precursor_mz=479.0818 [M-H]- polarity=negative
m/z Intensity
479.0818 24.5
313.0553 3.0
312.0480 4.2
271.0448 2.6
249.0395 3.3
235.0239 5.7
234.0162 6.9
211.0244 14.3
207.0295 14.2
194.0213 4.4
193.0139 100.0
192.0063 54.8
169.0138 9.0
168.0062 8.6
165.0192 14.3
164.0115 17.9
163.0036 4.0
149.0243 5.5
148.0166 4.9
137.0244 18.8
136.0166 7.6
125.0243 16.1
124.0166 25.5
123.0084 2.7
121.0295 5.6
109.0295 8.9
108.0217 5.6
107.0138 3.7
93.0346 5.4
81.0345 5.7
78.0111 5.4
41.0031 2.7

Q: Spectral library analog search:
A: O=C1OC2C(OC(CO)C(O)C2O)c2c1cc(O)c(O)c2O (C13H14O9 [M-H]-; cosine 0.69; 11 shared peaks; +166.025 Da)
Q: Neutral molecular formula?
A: C21H20O13
Q: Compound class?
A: Benzenoids > Benzene and substituted derivatives
Q: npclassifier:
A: Shikimates and Phenylpropanoids > Coumarins
Q: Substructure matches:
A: ester; lactone; phenol; alcohol; methoxy; benzene ring
Q: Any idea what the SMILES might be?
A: COc1c(O)cc2c(c1O)C1OC(COC(=O)c3cc(O)c(O)c(O)c3)C(O)C(O)C1OC2=O
Q: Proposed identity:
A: 11-o-Galloylbergenin
Q: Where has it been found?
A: Peltophorum africanum, Mallotus japonicus, Lotus japonicus and others
Q: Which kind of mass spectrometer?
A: Orbitrap ID-X, MSn scans merged into one pseudo-MS2
Q: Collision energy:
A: NCE 20/40/45/60 merged
